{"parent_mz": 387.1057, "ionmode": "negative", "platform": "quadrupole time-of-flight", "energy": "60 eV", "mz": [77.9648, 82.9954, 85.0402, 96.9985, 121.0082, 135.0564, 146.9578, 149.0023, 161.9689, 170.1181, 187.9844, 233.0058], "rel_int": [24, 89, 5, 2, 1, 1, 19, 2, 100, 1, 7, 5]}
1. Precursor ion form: [M-H]-
2. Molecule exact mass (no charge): 388.1127
3. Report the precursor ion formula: C16H23N2O5S2-
4. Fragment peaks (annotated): 161.9689 C4H4NO2S2-, 82.9954 C4H3S-, 77.9648 NO2S-
5. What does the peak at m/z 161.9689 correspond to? C4H4NO2S2-
6. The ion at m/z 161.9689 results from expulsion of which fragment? C12H19NO3
7. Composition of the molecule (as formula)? C16H24N2O5S2
8. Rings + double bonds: 6
9. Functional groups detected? carboxylic acid; amide; sulfonamide; thiophene
10. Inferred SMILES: CC(NS(=O)(=O)c1cccs1)C(=O)NC1CCCCCCC1C(=O)O
